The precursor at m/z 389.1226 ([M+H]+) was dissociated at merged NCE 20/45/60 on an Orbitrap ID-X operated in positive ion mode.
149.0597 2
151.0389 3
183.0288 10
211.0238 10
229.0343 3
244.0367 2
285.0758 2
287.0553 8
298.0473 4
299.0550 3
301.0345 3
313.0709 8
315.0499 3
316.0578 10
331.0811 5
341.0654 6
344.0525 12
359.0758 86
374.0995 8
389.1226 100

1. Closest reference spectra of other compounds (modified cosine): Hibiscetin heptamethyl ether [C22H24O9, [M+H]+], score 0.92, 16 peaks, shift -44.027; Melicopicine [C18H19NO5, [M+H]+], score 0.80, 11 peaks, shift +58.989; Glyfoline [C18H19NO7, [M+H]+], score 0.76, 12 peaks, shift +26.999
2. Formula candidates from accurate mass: C12H21F5O8 (-0.9 ppm), C20H20O8 (-1.3 ppm), C10H22Cl2N8O4 (+3.1 ppm), C16H19ClF6N2 (+3.2 ppm); 82 CHNOPSFCl formulas within 5 ppm
3. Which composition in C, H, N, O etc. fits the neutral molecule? C20H20O8
4. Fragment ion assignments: 374.0995 C19H18O8+, 359.0758 C18H15O8+, 341.0654 C18H13O7+, 331.0811 C17H15O7+, 313.0709 C17H13O6+
5. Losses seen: CH3 (a methyl radical) to 374.0995
6. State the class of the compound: Flavonoids
7. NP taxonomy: Shikimates and Phenylpropanoids > Flavonoids > Flavones
8. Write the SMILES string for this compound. COc1ccc(-c2cc(=O)c3c(OC)c(OC)c(OC)c(OC)c3o2)cc1O
9. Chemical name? 3'-Demethylnobiletin
10. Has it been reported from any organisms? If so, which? Citrus reticulata, Citrus deliciosa, Citrus kinokuni and others
